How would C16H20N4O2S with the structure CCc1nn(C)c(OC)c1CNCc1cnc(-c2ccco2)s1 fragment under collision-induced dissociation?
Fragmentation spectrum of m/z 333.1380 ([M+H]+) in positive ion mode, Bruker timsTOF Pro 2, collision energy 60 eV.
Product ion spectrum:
80.050 33
84.044 26
97.011 12
98.060 6
109.076 25
110.060 10
111.055 9
113.071 12
123.014 25
123.055 24
124.022 100
125.071 15
126.018 8
126.079 14
137.072 36
138.079 44
141.103 14
152.017 27
153.102 23
164.016 30
Ion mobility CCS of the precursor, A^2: 169.1
